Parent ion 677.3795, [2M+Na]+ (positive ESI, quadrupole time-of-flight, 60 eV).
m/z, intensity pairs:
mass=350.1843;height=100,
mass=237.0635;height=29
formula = C19H25N3O2
fragments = 350.1843 C19H25N3NaO2+; 237.0635 C12H10N2NaO2+
groups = urea; benzene ring
smiles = CN(C(=O)NCCc1coc(-c2ccccc2)n1)C1CCCCC1
